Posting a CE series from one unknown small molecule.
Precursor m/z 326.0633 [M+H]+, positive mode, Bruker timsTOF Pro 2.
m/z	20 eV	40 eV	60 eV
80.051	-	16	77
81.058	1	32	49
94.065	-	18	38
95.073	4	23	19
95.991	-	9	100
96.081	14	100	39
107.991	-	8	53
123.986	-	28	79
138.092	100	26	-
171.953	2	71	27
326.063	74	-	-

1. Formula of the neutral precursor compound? C13H15N3O3S2
2. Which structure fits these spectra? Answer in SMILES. c1cc(S(=O)(=O)NC(C)Cc2c(C)noc2C)sc1C#N
3. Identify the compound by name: 5-cyano-N-[1-(3,5-dimethyl-1,2-oxazol-4-yl)propan-2-yl]thiophene-2-sulfonamide
